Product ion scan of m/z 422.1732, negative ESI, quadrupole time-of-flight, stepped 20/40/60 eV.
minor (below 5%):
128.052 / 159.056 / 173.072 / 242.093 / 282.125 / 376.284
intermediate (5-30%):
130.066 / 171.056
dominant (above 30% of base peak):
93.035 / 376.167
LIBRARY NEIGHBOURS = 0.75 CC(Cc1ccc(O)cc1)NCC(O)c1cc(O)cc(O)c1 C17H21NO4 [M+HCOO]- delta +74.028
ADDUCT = [M+HCOO]-
FORMULA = C22H23N3O3
NEUTRAL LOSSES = CH2O2 (formic acid from the adduct) to 376.167
SMILES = c1ccc2c(C(N)=O)cn(CC(=O)NC3CC(COc4ccccc4)C3)c2c1
